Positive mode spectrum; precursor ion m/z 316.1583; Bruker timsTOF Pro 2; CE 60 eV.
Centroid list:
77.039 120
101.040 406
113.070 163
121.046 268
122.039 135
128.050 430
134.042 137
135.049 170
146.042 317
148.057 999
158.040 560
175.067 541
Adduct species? [M+H]+
Which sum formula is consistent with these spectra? C16H18FN5O
What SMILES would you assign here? O=C1NCCN1C1CN(Cc2c[nH]nc2-c2ccccc2F)C1
